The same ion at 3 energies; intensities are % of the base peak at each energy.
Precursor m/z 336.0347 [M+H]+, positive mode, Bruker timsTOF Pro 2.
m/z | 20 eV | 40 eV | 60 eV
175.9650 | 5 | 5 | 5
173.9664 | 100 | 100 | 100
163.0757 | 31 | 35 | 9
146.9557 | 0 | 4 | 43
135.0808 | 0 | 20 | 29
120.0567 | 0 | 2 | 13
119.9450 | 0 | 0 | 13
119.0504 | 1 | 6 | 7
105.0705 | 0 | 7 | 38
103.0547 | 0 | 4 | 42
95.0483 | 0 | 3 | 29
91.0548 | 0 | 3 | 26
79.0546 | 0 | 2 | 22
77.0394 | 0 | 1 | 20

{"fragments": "173.9664 C4H5BrN3+; 163.0757 C10H11O2+; 135.0808 C9H11O+; 120.0567 C6H6N3+; 105.0705 C8H9+; 103.0547 C8H7+; 95.0483 C6H7O+; 91.0548 C7H7+", "formula": "C14H14BrN3O2", "smiles": "COc1ccc2c(c1)OCCC2Nc1ncncc1Br"}
